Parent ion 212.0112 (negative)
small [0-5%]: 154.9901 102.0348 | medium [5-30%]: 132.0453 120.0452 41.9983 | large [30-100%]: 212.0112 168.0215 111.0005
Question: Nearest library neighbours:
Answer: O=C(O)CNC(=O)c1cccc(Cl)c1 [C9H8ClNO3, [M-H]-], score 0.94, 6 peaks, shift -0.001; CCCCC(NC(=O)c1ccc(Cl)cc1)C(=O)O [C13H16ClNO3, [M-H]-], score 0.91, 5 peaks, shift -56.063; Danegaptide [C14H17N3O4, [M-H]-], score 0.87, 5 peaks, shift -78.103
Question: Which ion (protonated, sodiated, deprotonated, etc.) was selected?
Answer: [M-H]-
Question: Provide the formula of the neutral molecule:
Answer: C9H8ClNO3
Question: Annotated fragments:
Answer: 168.0215 C8H7ClNO-, 132.0453 C8H6NO-, 120.0452 C7H6NO-, 111.0005 C6H4Cl-, 41.9983 CNO-
Question: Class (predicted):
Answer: Organic acids and derivatives / Carboxylic acids and derivatives
Question: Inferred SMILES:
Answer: C(=O)(NCC(=O)O)c1ccc(Cl)cc1
Question: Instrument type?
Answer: Orbitrap ID-X, MSn scans merged into one pseudo-MS2
Question: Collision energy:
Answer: stepped or merged NCE 20/30/40/60
